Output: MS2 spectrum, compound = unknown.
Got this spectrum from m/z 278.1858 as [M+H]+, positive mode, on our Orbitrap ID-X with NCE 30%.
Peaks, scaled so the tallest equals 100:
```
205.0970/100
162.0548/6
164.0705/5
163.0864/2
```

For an [M+H]+ ion, the uncharged species has mass 278.1858 - 1.0073 = 277.1785 Da.
Only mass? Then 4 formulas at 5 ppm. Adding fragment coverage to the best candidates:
C10H24ClN7 +1.3 ppm, 0%
C15H23N3O2 -1.8 ppm, 100%
C8H20FN9O +3.7 ppm, 2%
C8H23N9S -4.3 ppm, 0%
Peak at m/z 205.0970: consistent with C11H13N2O2+ from C15H23N3O2, impossible for C8H20FN9O.
Fragment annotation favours C15H23N3O2, with a -1.8 ppm error and RDBE of 6.
Product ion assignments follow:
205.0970 C11H13N2O2+, loss of diethylamine (C4H11N)
164.0705 C9H10NO2+, loss of C6H14N2
162.0548 C9H8NO2+, loss of C6H16N2
Substructure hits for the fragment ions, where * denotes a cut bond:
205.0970 *CCNC(=O)c1ccc(NC(C)=O)cc1
164.0705 *C(=O)c1ccc(NC(C)=O)cc1
162.0548 *C(=O)c1ccc(NC(C)=O)cc1
These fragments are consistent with N-Acetylprocainamide, C15H23N3O2 (CCN(CC)CCNC(=O)c1ccc(NC(C)=O)cc1).
